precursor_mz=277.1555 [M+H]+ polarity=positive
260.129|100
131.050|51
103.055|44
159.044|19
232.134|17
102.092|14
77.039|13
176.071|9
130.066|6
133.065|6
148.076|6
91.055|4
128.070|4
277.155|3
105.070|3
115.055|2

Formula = C15H20N2O3
Diagnostic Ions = 91.055 = benzyl/tropylium; 77.039 = phenyl
Smiles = CC1CN(C(=O)CCc2ccccc2C(N)=O)CCO1
Instrument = Bruker timsTOF Pro 2
Collision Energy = stepped 20/40/60 eV
Ccs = 163.6
